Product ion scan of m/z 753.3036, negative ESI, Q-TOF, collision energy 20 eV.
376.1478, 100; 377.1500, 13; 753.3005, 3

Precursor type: [2M-H]-. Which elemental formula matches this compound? C19H21F2N3O3. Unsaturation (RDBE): 10.
